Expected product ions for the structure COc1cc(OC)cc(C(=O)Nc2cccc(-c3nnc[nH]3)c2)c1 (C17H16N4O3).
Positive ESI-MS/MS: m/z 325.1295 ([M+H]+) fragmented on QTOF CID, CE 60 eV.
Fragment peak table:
77.0390=29 (C6H5+)
79.0183=12
90.0340=5 (C6H4N+)
92.0264=14
94.0418=11
107.0134=37
107.0499=10 (C7H7O+)
109.0653=5 (C7H9O+)
117.0452=6
122.0371=100
137.0606=18 (C8H9O2+)
165.0557=4 (C9H9O3+)
CCS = 188.8
